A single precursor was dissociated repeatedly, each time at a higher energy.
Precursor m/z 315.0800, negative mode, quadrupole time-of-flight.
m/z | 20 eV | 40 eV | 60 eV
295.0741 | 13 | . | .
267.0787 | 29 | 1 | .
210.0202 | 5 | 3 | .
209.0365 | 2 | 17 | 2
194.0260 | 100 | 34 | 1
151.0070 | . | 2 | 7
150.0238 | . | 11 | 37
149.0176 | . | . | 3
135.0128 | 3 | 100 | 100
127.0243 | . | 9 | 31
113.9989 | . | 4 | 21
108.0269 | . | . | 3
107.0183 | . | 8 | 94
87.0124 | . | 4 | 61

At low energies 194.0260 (C9H5FNO3-) dominates the spectrum; 135.0128 (C7H2FNO-) does so at high energies.
Precursor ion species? [M-H]-. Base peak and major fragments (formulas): 295.0741 C13H12FN2O5-; 267.0787 C12H12FN2O4-; 209.0365 C9H6FN2O3-; 194.0260 C9H5FNO3-; 135.0128 C7H2FNO-; 127.0243 C6H3F2N-. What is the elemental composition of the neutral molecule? C13H14F2N2O5. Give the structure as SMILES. COC(=O)c1cc(NC(=O)C(=O)NCCCO)c(F)cc1F.
